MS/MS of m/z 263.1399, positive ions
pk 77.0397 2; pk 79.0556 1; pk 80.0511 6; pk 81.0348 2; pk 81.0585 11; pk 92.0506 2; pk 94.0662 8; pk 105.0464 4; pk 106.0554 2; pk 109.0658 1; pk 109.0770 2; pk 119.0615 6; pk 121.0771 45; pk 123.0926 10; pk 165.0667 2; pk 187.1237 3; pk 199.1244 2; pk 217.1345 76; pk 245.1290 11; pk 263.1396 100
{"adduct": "[M+H]+", "neutral_mass": "262.1317", "candidate_formulas": "C11H19FN2O4 (-1.0 ppm), C14H18N2O3 (+3.4 ppm), C9H19ClN6O (+6.6 ppm), C7H15FN8O2 (+9.2 ppm), C11H22N2O3S (-9.5 ppm); 13 CHNOPSFCl formulas within 10 ppm", "formula": "C14H18N2O3", "neutral_losses": "H2O (water) to 245.1290, CH2O2 (formic acid (or H2O + CO)) to 217.1345", "groups": "carboxylic acid, pyridine, piperidine", "smiles": "O=C(O)c1cccc(N2CCCC3(CCOC3)C2)n1", "instrument": "Bruker timsTOF Pro 2", "collision_energy": "20/40/60 eV combined", "ccs": "156.2"}
